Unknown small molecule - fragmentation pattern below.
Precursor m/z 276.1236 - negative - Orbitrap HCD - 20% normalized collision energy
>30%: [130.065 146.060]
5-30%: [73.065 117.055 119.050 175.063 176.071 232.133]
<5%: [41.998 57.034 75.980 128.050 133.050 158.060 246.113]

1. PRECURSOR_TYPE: [M-H]-
2. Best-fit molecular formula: C15H19NO4
3. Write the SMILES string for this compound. CC(C)(C)OC(=O)N1CCc2ccccc2C1C(=O)O
